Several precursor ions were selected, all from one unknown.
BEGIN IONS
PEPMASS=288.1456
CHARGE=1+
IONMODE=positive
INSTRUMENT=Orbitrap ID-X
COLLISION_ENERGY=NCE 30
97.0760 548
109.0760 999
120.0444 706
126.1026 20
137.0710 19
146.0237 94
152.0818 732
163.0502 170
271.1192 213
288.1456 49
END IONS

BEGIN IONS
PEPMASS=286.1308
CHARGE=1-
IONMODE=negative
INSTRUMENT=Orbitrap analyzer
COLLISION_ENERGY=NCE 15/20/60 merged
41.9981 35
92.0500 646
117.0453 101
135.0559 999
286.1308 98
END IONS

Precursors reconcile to 287.1383 from 288.1456 as [M+H]+, 287.1381 from 286.1308 as [M-H]-.
Question: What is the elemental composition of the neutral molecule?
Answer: C14H17N5O2
Question: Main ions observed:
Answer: from the [M-H]- precursor, 135.0559 C7H7N2O-, 117.0453 C7H5N2-, 92.0500 C6H6N-, 41.9981 CNO-
Question: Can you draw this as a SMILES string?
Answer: Cc1cc(CNC(=O)Nc2ccc(C(N)=O)cc2)n(C)n1
